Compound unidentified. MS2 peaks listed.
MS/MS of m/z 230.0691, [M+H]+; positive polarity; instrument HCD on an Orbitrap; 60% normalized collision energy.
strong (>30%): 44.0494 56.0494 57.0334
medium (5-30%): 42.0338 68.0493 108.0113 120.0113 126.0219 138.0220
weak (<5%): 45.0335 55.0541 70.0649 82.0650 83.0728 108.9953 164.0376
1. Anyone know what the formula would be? C6H15NO6S
2. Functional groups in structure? alcohol, secondary amine, sulfonic acid
3. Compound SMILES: O=S(=O)(O)CCNC(CO)(CO)CO
4. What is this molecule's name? TES
